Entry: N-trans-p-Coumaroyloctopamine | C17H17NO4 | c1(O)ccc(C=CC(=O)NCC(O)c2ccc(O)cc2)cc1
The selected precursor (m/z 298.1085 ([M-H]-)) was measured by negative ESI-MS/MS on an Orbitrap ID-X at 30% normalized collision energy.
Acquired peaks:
picco 119.0499: 60 <C8H7O-> | picco 145.0292: 87 <C9H5O2-> | picco 160.0399: 22 <C9H6NO2->
picco 280.0963: 100 <C17H14NO3->
